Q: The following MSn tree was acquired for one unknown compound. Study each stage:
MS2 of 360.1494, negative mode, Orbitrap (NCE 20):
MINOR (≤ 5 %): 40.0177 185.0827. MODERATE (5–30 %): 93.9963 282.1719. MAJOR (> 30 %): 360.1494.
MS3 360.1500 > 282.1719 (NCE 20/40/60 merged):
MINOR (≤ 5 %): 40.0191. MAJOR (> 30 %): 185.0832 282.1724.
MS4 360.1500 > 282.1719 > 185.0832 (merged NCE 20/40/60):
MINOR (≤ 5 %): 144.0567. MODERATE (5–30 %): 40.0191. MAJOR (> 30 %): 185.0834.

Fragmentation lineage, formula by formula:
C17H22N5O2S- -(CH2O2S)-> C16H20N5- -(C6H11N)-> C10H9N4-
adduct: [M-H]-
formula: C17H23N5O2S
smiles: Cc1nc(NC2CCCC2CNS(C)(=O)=O)cc(-c2ccccn2)n1
